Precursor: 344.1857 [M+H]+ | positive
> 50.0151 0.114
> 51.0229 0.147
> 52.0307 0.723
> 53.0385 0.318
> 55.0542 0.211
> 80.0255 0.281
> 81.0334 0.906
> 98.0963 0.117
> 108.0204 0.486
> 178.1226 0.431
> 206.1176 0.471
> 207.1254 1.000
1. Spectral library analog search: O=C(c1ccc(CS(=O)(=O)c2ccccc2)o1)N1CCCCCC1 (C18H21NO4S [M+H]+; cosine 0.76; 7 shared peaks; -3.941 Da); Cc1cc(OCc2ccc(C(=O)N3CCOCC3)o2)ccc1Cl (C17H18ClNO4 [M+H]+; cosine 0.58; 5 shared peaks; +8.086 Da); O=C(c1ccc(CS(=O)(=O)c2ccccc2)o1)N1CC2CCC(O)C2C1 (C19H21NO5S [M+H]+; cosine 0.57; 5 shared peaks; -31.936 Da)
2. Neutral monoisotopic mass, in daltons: 343.1784
3. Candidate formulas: C20H25NO4 (+0.2 ppm), C15H28F3NO2S (-2.5 ppm), C15H26ClN5O2 (+2.7 ppm); 18 CHNOPSFCl formulas within 5 ppm
4. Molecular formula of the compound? C20H25NO4
5. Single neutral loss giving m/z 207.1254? C8H9O2
6. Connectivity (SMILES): C(Oc1ccc(OCC)cc1)c1ccc(C(=O)N2CCC(C)CC2)o1
7. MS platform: Orbitrap ID-X, MSn scans merged into one pseudo-MS2
8. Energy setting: stepped or merged NCE 20/30/40/60
